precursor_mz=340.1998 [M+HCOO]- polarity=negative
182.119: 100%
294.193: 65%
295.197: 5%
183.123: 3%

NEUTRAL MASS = 295.2008
FORMULA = C14H25N5O2
FRAGMENTS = 294.193 C14H24N5O2-, 182.119 C10H16NO2-
RDBE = 5
SMILES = Cc1c(NC(=O)NC(C)(CO)C2CCCCC2)nnn1C
NAME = 1-(2-cyclohexyl-1-hydroxypropan-2-yl)-3-(1,5-dimethyl-1H-1,2,3-triazol-4-yl)urea
INSTRUMENT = Bruker timsTOF Pro 2
COLLISION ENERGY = stepped 20/40/60 eV
CCS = 186.8
